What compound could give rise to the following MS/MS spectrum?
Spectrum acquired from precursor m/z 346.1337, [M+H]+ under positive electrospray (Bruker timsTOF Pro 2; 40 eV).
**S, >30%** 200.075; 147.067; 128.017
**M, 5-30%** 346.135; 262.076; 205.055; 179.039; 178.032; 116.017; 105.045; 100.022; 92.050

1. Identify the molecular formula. C16H19N5O2S
2. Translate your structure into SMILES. O=C1C(Sc2n[nH]c(-c3ccccn3)n2)CCN1C1CCOCC1
